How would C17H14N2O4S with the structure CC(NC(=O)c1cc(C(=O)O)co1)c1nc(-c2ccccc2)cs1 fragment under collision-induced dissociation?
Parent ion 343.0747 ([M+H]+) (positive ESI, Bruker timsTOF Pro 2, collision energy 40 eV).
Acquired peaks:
productMz: [91.055,134.019,135.027,188.054]
I: [7,4,17,100]
assignment: [null,null,null,"C11H10NS+"]
